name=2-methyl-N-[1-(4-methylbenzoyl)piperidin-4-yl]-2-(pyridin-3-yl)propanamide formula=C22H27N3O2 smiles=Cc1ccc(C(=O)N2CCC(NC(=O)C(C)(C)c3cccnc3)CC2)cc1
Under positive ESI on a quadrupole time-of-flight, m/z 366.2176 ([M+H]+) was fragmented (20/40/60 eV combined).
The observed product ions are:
m/z 91.055 42% (C7H7+); 119.050 100% (C8H7O+); 120.081 6% (C8H10N+); 366.218 81% (C22H28N3O2+).
CCS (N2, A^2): 186.7
